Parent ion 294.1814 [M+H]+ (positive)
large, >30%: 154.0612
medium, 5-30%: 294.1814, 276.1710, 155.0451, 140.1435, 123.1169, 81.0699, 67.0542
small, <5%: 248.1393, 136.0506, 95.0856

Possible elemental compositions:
C15H23N3O3 (+0.6 ppm), C13H25F2N3S (+1.4 ppm), C12H24FN3O4 (-3.3 ppm), C10H24ClN7O (+3.5 ppm), C9H24N7O2P (+4.1 ppm); 6 CHNOPSFCl formulas within 5 ppm
Top-ranked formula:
C15H23N3O3
Losses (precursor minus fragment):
H2O (water) to 276.1710
Contained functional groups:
amide, alcohol, methoxy
SMILES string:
COc1ccc(C(=O)NC(CCO)C2CCCCC2)nn1
Instrument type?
Orbitrap ID-X
Collision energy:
NCE 20
